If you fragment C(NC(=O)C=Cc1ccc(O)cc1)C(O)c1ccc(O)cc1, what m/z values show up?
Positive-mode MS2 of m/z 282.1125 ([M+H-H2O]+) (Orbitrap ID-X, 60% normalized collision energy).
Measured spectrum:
- over 30%: 147.044 119.049 91.054
- up to 5%: 65.038
